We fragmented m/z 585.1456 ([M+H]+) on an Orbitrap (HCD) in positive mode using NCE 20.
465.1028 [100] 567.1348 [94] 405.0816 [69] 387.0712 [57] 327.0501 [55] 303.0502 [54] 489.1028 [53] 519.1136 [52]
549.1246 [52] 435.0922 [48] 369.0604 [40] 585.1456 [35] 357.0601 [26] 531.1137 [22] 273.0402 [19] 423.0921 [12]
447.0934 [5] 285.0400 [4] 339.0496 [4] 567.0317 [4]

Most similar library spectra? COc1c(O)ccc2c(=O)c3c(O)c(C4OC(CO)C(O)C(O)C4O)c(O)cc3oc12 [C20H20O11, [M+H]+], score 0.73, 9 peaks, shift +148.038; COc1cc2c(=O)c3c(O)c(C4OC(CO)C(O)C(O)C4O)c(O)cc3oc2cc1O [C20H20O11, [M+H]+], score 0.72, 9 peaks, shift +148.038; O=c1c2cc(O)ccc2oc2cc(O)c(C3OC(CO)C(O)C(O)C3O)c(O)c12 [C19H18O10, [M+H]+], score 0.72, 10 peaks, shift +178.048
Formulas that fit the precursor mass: C25H31Cl2F4N2O3P (-0.4 ppm), C25H28O16 (+1.0 ppm), C17H33ClN4O14S (-3.3 ppm); 446 CHNOPSFCl formulas within 5 ppm
What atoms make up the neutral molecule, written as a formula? C25H28O16
Precursor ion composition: C25H29O16+
MS2 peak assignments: 567.1348 C25H27O15+; 465.1028 C21H21O12+; 405.0816 C19H17O10+; 387.0712 C19H15O9+; 327.0501 C17H11O7+
Likely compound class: Organoheterocyclic compounds > Benzopyrans
Known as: Neomangiferin
Proposed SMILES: O=c1c2cc(OC3OC(CO)C(O)C(O)C3O)c(O)cc2oc2cc(O)c(C3OC(CO)C(O)C(O)C3O)c(O)c12
